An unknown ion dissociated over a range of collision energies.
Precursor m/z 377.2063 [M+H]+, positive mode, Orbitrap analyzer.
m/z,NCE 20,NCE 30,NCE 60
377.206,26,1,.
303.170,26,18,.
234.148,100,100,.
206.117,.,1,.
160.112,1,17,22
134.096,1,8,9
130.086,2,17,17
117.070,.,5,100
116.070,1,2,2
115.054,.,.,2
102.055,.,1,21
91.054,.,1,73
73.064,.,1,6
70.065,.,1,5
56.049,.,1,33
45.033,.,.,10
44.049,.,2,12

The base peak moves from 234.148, C14H20NO2+, at the lowest energy to 117.070, C9H9+, at the highest.
Q: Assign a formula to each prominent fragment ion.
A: 303.170 C17H23N2O3+, 234.148 C14H20NO2+, 160.112 C11H14N+, 130.086 C6H12NO2+, 117.070 C9H9+, 102.055 C4H8NO2+, 91.054 C7H7+, 56.049 C3H6N+
Q: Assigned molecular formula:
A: C20H28N2O5
Q: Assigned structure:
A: CCOC(=O)C(CCc1ccccc1)NC(C)C(=O)N1CCCC1C(=O)O
Q: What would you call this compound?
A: enalapril
